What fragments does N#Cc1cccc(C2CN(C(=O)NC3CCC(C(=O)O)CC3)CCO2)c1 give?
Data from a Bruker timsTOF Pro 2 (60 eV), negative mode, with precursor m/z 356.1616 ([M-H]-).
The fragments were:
102.035 999 C7H4N-
116.051 117 C8H6N-
124.076 176 C7H10NO-
126.034 54 C9H4N-
128.050 62 C9H6N-
141.047 257 C9H5N2-
142.088 131 C7H12NO2-
143.061 70 C9H7N2-
144.046 215 C9H6NO-
155.061 58 C10H7N2-
157.077 165 C10H9N2-
168.069 65 C11H8N2-
Collision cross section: 185.6
